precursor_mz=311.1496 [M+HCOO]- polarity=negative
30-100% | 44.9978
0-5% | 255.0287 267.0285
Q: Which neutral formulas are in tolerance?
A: C15H22O4 (-1.5 ppm), C9H23N4O3P (+2.3 ppm), C8H22N6O2S (-4.1 ppm); 7 CHNOPSFCl formulas within 5 ppm
Q: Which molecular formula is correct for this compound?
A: C15H22O4
Q: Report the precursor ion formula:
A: C16H23O6-
Q: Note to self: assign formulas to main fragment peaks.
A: 44.9978 CHO2-
Q: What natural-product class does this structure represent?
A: Terpenoids / Sesquiterpenoids / Eudesmane sesquiterpenoids
Q: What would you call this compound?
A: (3R,3aR,5aR,8R,9bS)-3a,8-dihydroxy-3,5a,9-trimethyl-3a,4,5,5a,6,7,8,9b-octahydronaphtho[1,2-b]furan-2(3H)-one
Q: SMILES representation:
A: CC1=C2C3OC(=O)C(C)C3(O)CCC2(C)CCC1O
Q: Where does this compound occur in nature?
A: Sphaeranthus indicus, Grangea maderaspatana
Q: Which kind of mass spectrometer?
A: Orbitrap ID-X
Q: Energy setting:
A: 60% (normalized)
